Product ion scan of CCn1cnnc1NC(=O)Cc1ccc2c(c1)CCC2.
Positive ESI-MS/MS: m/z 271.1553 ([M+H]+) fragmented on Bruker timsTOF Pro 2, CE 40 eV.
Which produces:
- > 30 %: 85.0514, 113.0824, 131.0857
- 5–30 %: 91.0544, 116.0622
- ≤ 5 %: 115.0546, 129.0700
